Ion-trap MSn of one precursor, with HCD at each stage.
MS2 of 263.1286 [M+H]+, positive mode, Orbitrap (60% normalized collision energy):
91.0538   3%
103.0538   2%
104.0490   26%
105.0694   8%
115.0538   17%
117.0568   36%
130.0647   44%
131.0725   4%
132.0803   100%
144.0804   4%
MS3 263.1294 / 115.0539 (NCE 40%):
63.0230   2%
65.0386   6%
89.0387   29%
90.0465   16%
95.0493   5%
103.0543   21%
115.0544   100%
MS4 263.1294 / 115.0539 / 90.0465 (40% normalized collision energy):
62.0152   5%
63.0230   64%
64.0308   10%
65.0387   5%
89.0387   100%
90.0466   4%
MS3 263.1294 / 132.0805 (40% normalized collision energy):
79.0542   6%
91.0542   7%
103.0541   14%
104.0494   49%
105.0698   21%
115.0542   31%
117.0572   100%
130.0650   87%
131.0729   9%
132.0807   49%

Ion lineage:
C16H15N4+, minus C7H8N4 gives C9H7+, minus C2H gives C7H6+
C16H15N4+, minus C7H5N3 gives C9H10N+
Question: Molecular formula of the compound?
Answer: C16H14N4
Question: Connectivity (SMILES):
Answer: N#Cc1cccc(N2CCC=C(c3ccncc3)C2)n1
